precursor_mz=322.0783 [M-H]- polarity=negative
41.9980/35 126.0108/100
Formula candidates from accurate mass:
C15H18ClN3OS (-1.0 ppm), C12H16ClF2N3O3 (+2.3 ppm), C11H19FN3O3PS (-4.0 ppm), C12H19ClFN3O2S (-4.6 ppm); 33 CHNOPSFCl formulas within 5 ppm
State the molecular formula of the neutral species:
C15H18ClN3OS
What's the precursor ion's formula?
C15H17ClN3OS-
Assign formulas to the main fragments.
41.9980 CNO-
Identify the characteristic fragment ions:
41.9980 = cyanate
Suggested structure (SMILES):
CN(C)C(CNC(=O)Nc1ccc(Cl)cc1)c1cccs1
Instrument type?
Orbitrap ID-X
Collision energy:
60% (normalized)
